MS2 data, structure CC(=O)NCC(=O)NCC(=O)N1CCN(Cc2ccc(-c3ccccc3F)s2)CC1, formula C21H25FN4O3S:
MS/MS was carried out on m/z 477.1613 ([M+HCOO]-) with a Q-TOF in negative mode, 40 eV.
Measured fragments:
{113.036 0.17 [C4H5N2O2-] | 114.020 0.09 | 130.062 0.05 [C4H8N3O2-] | 155.047 0.02 [C6H7N2O3-] | 177.016 0.02 | 320.089 0.21 | 389.147 1.00 [C19H22FN4O2S-] | 431.157 0.35 [C21H24FN4O3S-]}
CCS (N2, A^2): 215.9
